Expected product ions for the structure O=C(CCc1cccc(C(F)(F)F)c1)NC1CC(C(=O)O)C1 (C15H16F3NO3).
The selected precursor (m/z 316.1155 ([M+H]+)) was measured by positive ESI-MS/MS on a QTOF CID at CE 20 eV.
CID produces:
Big peaks (30-100%) | 316.116, 276.104, 256.098
Mid-size peaks (5-30%) | 296.110, 98.060, 114.055, 159.045, 173.058, 228.102, 198.073, 116.071, 99.044, 298.106
Collision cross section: 173.5
